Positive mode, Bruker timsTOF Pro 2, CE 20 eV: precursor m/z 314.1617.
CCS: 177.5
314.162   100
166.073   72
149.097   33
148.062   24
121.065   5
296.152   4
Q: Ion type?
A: [M+H]+
Q: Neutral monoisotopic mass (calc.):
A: 313.1539
Q: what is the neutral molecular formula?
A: C16H19N5O2
Q: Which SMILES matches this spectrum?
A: CCC(Nc1ccc2nnc(CO)n2n1)c1ccc(OC)cc1
Q: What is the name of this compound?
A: (6-{[1-(4-methoxyphenyl)propyl]amino}-[1,2,4]triazolo[4,3-b]pyridazin-3-yl)methanol
